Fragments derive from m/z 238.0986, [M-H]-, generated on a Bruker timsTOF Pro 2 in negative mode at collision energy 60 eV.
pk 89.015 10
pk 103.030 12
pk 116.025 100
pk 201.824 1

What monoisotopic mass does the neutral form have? 239.1059
Which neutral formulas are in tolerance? C14H13N3O (+0.1 ppm), C6H17N5O3S (+2.8 ppm), C11H14FN3O2 (-4.7 ppm), C7H18N3O4P (+10.0 ppm); 11 CHNOPSFCl formulas within 10 ppm
From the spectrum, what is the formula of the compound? C14H13N3O
Annotate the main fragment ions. 116.025 C6H2N3-, 103.030 C6H3N2-, 89.015 C5HN2-
Translate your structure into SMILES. N#Cc1ccc(NC(CO)c2ccccc2)nc1
